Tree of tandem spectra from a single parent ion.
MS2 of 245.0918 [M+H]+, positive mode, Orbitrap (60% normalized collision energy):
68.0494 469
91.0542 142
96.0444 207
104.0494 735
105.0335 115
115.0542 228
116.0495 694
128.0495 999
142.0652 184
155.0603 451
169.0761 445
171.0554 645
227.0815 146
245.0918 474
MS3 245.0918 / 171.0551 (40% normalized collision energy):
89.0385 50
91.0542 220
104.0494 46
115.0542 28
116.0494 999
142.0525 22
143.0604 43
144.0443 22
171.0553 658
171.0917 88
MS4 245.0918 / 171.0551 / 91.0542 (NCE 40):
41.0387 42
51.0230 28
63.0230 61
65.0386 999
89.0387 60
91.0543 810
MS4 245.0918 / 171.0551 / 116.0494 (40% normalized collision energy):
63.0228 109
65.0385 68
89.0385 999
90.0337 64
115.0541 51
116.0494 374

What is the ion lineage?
C13H13N2O3+, minus C3H6O2 gives C10H7N2O+, minus C2HNO gives C8H6N+
Q: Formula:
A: C13H12N2O3
Q: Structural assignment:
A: O=C(O)c1nc(-c2ccccc2)n2c1COCC2
